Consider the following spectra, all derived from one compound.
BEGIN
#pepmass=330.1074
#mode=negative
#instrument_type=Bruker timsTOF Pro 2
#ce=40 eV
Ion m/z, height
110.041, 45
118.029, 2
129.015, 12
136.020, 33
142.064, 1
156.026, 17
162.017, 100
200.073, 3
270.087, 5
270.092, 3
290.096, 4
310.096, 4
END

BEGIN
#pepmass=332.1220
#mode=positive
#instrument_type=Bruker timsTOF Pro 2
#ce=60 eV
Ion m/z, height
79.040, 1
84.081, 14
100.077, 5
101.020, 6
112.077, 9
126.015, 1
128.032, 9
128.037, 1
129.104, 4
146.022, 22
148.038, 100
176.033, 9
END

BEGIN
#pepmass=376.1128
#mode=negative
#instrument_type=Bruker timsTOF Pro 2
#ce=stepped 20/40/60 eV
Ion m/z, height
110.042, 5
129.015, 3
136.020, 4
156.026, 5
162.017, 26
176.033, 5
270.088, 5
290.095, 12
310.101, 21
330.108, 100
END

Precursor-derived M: 331.1147 from 330.1074 as [M-H]-, 331.1147 from 332.1220 as [M+H]+, 331.1146 from 376.1128 as [M+HCOO]-.
formula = C14H16F3N3O3
fragments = from the [M+H]+ precursor, 176.033 C7H5F3NO+, 146.022 C6H3F3N+, 112.077 C6H10NO+, 100.077 C5H10NO+, 84.081 C5H10N+
smiles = FC(F)(F)c1ccc(=O)n(CC(=O)N2CCCC(C(N)=O)C2)c1
